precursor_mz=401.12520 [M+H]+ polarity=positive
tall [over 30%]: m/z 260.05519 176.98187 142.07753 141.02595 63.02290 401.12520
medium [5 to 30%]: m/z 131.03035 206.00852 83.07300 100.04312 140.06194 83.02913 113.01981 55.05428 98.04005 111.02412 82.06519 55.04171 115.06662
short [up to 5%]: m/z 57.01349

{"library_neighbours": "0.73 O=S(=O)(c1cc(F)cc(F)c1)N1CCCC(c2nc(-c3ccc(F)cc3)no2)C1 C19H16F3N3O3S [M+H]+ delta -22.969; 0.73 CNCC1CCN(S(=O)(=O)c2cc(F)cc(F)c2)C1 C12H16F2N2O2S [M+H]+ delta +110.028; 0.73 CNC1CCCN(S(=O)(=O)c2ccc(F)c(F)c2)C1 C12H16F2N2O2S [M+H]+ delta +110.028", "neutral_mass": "400.1181", "formula": "C17H19F3N4O2S", "smiles": "Cc1ncnc(N(C)C2CCCN(S(=O)(=O)c3cc(F)cc(F)c3)C2)c1F", "instrument": "Orbitrap ID-X, MSn scans merged into one pseudo-MS2", "collision_energy": "merged NCE 20/40/45/60"}
